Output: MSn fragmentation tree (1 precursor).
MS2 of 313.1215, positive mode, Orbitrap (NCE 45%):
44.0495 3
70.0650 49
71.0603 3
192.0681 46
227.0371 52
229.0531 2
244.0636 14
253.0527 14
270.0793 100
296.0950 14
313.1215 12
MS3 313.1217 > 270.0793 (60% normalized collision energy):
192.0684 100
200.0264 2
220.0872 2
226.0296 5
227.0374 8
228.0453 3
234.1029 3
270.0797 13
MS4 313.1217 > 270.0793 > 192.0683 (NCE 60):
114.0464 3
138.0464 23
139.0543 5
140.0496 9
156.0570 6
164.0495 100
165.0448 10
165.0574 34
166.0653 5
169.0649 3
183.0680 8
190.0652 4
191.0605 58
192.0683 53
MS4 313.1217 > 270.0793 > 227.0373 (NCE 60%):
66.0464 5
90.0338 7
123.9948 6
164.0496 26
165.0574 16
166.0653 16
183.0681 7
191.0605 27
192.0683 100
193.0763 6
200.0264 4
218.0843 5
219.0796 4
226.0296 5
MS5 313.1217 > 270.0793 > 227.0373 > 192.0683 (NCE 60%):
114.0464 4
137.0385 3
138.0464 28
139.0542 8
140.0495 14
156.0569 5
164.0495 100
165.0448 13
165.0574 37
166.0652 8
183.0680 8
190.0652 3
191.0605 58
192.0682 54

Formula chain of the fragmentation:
C17H18ClN4+ -(C2H5N)-> C15H13ClN3+ -(C2H5ClN)-> C13H8N2+
C17H18ClN4+ -(C2H5N)-> C15H13ClN3+ -(C2H5N)-> C13H8ClN2+ -(Cl)-> C13H8N2+
Fragmented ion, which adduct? [M+H]+
Molecular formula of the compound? C17H17ClN4
Q: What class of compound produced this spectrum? Organoheterocyclic compounds > Benzodiazepines > Dibenzodiazepines
Name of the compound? N-Desmethylclozapine
Structure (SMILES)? N1(C2=Nc3cc(Cl)ccc3Nc3ccccc32)CCNCC1
